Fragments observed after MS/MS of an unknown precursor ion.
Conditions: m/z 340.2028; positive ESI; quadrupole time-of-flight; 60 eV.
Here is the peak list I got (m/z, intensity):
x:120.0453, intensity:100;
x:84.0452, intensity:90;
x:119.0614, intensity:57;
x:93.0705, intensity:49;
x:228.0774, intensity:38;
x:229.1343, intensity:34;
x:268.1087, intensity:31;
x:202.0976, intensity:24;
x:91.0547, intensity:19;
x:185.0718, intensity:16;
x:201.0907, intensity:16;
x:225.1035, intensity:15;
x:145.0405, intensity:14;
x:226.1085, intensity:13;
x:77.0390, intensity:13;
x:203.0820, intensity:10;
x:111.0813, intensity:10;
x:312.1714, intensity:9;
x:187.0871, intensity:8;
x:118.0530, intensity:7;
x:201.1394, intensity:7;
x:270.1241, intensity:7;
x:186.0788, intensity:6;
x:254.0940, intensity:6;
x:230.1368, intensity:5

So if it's [M+H]+, the molecule itself is 340.2028 - 1.0073 = 339.1955 Da.
Formula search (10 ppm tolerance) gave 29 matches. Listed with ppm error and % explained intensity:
C17H26FN3O3 -0.9 ppm, 60%
C20H25N3O2 +2.5 ppm, 97%
C10H23F2N9O2 +3.7 ppm, 61%
C15H26ClN7 +5.0 ppm, 76%
C13H22FN9O +7.0 ppm, 93%
The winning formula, C20H25N3O2, shows a +2.5 ppm deviation and RDBE 10.
Given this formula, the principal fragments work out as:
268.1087 C15H14N3O2+, loss of C5H12
228.0774 C12H10N3O2+, loss of C8H16
202.0976 C11H12N3O+, loss of C9H14O
185.0718 C11H9N2O+, loss of C9H17NO
120.0453 C7H6NO+, loss of C13H20N2O
93.0705 C7H9+, loss of C13H17N3O2
91.0547 C7H7+, loss of C13H19N3O2
Hit: N-[4-(4-methyl-6-oxo-1,6-dihydropyrimidin-2-yl)phenyl]-1-(2-methylpropyl)cyclobutane-1-carboxamide, C20H25N3O2, Cc1cc(=O)[nH]c(-c2ccc(NC(=O)C3(CC(C)C)CCC3)cc2)n1
Isomers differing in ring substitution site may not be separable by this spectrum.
